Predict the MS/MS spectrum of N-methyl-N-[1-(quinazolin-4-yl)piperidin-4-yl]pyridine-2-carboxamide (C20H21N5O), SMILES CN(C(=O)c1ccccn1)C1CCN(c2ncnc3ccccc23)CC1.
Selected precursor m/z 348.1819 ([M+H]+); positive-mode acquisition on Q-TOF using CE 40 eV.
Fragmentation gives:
Product m/z, norm. int.
129.045, 5
158.072, 100
175.087, 2
184.088, 10
212.119, 20
CCS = 185.0
